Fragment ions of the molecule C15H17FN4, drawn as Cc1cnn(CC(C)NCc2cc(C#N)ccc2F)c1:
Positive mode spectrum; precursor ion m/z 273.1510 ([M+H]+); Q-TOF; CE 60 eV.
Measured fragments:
# > 30 %
107.029,134.040
# 5–30 %
83.029,108.027
# ≤ 5 %
81.013,114.034
CCS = 165.8
